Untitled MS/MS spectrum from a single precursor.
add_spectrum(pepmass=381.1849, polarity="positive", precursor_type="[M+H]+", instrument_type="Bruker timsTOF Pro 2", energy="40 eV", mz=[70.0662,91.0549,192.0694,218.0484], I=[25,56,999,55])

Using [M+H]+, the arithmetic 381.1849 - 1.0073 gives 380.1776 Da for M.
Entry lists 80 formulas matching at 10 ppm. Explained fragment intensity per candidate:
C19H28N2O4S +1.7 ppm, 100%
C20H24N6S -1.8 ppm, 100%
C11H24N8O7 +2.2 ppm, 100%
C22H25ClN4 +2.2 ppm, 100%
C21H30Cl2N2 -2.6 ppm, 100%
Product-ion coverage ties C19H28N2O4S with C20H24N6S; formula assigned as C19H28N2O4S (+1.7 ppm, RDBE 7).
Annotated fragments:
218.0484 C8H12NO4S+, loss of C11H17N
192.0694 C7H14NO3S+, loss of C12H15NO
91.0549 C7H7+, loss of C12H22N2O4S; benzyl/tropylium
Suggested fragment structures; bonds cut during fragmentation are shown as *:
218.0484 *C(=O)N1CC2C(OC)CS(=O)(=O)C2C1
192.0694 *N1CC2C(OC)CS(=O)(=O)C2C1
91.0549 *Cc1ccccc1
The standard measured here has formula C19H28N2O4S and structure CCC(CCc1ccccc1)NC(=O)N1CC2C(OC)CS(=O)(=O)C2C1.
